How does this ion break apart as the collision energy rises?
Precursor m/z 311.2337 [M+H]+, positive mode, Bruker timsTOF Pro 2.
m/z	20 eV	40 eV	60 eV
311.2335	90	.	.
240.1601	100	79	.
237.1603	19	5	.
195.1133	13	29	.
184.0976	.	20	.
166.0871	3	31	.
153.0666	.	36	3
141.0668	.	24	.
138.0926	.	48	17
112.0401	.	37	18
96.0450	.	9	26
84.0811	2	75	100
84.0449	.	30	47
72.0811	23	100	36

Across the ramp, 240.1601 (C13H22NO3+) is the base peak at the low end and 84.0811 (C5H10N+) at the high end.
fragments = 240.1601 C13H22NO3+, 237.1603 C13H21N2O2+, 195.1133 C10H15N2O2+, 184.0976 C9H14NO3+, 166.0871 C9H12NO2+, 153.0666 C7H9N2O2+, 141.0668 C6H9N2O2+, 138.0926 C8H12NO+
formula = C17H30N2O3
smiles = CC(C)COC1CCN(C(=O)C2CC(=O)N(C(C)C)C2)CC1
